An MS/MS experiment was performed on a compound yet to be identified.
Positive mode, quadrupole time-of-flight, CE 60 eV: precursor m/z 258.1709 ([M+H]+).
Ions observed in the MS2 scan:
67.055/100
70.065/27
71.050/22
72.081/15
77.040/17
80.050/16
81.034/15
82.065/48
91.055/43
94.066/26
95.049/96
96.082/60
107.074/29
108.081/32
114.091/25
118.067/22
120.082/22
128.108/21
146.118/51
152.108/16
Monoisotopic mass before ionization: 257.1627. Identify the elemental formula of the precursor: C13H24NO4+. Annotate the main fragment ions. 146.118 C7H16NO2+, 108.081 C7H10N+, 107.074 C7H9N+, 96.082 C6H10N+, 95.049 C6H7O+, 91.055 C7H7+, 82.065 C5H8N+, 67.055 C5H7+. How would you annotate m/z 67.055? C5H7+. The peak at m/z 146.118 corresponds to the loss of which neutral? C6H8O2. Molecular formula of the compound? C13H23NO4. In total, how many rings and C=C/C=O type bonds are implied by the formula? 3. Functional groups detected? amide; alcohol; methoxy; morpholine. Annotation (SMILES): COCC1CN(C(=O)C2CC(C)(O)C2)CC(C)O1.
